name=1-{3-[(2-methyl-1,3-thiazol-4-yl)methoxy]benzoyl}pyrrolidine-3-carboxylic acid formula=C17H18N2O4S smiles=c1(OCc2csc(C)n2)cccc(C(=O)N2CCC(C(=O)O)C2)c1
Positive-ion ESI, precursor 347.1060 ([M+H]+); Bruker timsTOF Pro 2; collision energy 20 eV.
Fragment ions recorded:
strong (>30%): 112.0217 232.0432 347.1064
medium (5-30%): 234.0413
weak (<5%): 114.0175
